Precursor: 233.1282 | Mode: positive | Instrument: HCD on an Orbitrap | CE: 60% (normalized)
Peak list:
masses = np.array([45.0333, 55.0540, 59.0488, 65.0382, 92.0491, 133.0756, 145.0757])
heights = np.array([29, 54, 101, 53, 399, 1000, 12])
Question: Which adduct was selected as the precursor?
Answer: [M+H]+
Question: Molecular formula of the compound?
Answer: C13H16N2O2
Question: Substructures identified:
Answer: carboxylic acid; benzene ring; imidazole
Question: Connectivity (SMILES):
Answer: Cc1nc2ccccc2n1C(C(=O)O)C(C)C
